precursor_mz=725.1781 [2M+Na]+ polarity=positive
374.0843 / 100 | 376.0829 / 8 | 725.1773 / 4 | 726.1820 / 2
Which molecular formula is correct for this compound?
C17H18FNO4S
State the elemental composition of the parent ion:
C34H36F2N2NaO8S2+
Instrument:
Bruker timsTOF Pro 2
CE:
20 eV
Collision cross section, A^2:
258.5
